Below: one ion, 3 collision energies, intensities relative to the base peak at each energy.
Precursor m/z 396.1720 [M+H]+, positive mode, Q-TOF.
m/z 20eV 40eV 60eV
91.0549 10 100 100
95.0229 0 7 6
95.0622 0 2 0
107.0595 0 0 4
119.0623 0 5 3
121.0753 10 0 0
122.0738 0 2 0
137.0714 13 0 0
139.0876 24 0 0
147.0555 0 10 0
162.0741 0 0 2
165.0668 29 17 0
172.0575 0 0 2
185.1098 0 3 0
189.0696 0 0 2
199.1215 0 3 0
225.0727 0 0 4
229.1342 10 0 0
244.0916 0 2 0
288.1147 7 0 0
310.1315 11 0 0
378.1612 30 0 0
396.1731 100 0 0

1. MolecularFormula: C22H22FN3O3
2. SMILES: O(C)c1ccc(NC(=O)C2CCOC2c2ccnn2Cc2ccccc2)cc1F
